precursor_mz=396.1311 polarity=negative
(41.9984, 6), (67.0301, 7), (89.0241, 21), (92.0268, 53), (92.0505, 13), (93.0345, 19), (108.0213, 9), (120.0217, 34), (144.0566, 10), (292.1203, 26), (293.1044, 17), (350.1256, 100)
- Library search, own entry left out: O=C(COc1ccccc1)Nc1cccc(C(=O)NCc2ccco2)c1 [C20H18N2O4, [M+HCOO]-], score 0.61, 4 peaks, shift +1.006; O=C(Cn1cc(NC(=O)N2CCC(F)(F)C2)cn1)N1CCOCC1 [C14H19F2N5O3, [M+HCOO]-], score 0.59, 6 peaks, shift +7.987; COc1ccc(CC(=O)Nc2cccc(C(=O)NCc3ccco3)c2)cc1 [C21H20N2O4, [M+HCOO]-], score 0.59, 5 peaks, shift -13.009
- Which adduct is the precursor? [M+HCOO]-
- Elemental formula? C18H17N5O3
- Substructure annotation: amide; benzene ring; pyridine; imidazole
- Propose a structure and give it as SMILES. NC(=O)COc1ccc(C(=O)NCc2ccnc(-n3ccnc3)c2)cc1
- MS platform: Orbitrap ID-X, MSn scans merged into one pseudo-MS2
- Collision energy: NCE 15/20/40/60 merged
